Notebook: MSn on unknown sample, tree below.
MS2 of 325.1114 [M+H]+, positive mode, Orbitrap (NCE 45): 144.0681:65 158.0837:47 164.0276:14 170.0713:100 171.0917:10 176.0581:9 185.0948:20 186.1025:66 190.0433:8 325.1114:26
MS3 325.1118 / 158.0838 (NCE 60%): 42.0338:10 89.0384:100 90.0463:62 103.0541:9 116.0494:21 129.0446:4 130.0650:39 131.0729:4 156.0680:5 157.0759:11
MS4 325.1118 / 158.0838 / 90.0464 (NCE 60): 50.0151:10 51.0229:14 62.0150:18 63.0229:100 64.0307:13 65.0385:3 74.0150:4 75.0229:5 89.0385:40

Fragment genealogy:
C17H17N4OS+, minus C7H7N2OS gives C10H10N2+
What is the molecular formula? C17H16N4OS. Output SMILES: CC(=NNC(=O)Cc1cccs1)c1ccc(-n2ccnc2)cc1.
